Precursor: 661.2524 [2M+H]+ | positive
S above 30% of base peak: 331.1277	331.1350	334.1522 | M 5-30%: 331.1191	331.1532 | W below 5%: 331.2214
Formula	C18H14N6O
Fragments	331.1277 C18H15N6O+
Instrument	Bruker timsTOF Pro 2
Collision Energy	20 eV
Ccs	254.2
